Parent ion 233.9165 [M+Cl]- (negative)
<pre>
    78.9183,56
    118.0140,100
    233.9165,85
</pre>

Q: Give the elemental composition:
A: C3H6BrNO4
Q: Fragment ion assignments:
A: 118.0140 C3H4NO4-, 78.9183 Br-
Q: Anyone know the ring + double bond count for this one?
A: 1
Q: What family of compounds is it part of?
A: Allyl-type 1,3-dipolar organic compounds / Organic nitro compounds
Q: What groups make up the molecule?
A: alcohol; nitro
Q: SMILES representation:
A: O=[N+]([O-])C(Br)(CO)CO
Q: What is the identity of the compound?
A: bronopol
Q: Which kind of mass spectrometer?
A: Orbitrap ID-X
Q: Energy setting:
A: 20% (normalized)
